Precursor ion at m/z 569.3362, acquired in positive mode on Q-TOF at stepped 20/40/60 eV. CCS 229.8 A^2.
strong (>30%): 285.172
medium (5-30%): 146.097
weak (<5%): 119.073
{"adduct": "[2M+H]+", "neutral_mass": "284.1637", "formula": "C16H20N4O", "fragments": "285.172 C16H21N4O+; 146.097 C10H12N+", "groups": "amide; pyridine; pyrazole", "smiles": "O=C(NCCc1cn[nH]c1)C1(c2cccnc2)CCCC1"}
